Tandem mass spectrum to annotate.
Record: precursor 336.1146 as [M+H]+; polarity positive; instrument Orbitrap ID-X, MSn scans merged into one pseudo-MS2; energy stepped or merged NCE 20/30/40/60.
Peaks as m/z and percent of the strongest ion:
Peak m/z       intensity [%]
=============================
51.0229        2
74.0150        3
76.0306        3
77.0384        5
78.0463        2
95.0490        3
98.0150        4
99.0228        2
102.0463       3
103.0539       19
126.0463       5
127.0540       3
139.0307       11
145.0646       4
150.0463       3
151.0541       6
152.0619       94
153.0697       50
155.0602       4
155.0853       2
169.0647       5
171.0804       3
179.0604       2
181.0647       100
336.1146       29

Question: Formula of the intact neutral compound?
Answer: C21H18ClNO
Question: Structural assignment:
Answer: O=C(NCCc1cccc(Cl)c1)c1ccc(-c2ccccc2)cc1
